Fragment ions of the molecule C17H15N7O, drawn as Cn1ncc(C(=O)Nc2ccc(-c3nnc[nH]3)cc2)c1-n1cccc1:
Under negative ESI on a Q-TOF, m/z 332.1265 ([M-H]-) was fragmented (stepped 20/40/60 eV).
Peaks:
Ion m/z | Relative intensity %
185.0472 | 100.0
332.1273 | 88.3
208.0646 | 10.8
158.0597 | 6.2
79.0306 | 4.4
66.0350 | 4.3
159.0676 | 4.0
157.0412 | 2.5
